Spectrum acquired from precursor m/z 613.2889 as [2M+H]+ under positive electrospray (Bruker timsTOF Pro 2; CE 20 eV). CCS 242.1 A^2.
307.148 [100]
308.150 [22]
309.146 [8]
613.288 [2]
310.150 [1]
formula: C16H22N2O2S
